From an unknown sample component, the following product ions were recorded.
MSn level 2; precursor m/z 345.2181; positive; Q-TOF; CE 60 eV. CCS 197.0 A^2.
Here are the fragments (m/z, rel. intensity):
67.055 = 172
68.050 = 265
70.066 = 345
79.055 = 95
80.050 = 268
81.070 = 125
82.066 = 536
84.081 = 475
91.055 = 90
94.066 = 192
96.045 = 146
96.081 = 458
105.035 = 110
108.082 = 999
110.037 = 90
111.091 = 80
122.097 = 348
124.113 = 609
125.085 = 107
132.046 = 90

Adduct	[M+H]+
Neutral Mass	344.2100
Precursor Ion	C20H29N2O3+
Fragments	124.113 C8H14N+; 108.082 C7H10N+; 82.066 C5H8N+
Diagnostic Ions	84.081 = tetrahydropyridinium (piperidine type)
Formula	C20H28N2O3
Rdbe	8
Groups	amide; tertiary amine; benzene ring; piperidine
Smiles	C1CC(NC(=O)COc2ccc(OCC3CC3)cc2)CCN1C1CC1
